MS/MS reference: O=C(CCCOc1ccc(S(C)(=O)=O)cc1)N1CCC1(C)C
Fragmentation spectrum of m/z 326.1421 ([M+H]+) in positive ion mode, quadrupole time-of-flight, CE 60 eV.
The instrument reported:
        mass      rel_int
     77.0394           21
     78.0469           32
     79.0551           23
     86.0609           29
     91.0552           83
     94.0421           88
     98.0610          100
    105.0704           36
    106.0415           23
    107.0502           31
    115.0551           23
    119.0501           91
    133.0656           72
    134.0727           43
    155.0166           21
    183.0231           19
